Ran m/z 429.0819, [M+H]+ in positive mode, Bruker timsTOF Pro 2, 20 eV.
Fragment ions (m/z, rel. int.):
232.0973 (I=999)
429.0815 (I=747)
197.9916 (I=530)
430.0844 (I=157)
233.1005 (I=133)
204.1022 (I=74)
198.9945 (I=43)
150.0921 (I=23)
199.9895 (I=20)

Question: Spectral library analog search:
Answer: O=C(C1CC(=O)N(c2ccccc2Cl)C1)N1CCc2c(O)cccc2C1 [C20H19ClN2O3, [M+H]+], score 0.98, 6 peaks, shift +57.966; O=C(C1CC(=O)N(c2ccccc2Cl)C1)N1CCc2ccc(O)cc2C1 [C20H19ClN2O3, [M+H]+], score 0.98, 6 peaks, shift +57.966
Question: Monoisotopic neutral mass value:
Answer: 428.0736
Question: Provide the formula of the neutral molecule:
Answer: C21H21BrN2O3
Question: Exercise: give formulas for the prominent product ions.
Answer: 232.0973 C13H14NO3+, 204.1022 C12H14NO2+, 197.9916 C8H9BrN+
Question: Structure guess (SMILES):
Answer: Cc1cc(N2CC(C(=O)N3CCc4ccc(O)cc4C3)CC2=O)ccc1Br
